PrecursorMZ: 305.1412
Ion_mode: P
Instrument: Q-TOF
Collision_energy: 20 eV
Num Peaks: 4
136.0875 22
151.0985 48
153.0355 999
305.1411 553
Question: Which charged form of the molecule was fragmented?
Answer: [M+H]+
Question: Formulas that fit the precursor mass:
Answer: C15H17FN4O2 (+1.2 ppm), C10H20F4N4S (-1.8 ppm), C12H21FN4O2S (-9.9 ppm); 35 CHNOPSFCl formulas within 10 ppm
Question: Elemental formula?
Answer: C15H17FN4O2
Question: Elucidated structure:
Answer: COc1cc(C(=O)N2CCCCC2c2nc[nH]n2)ccc1F
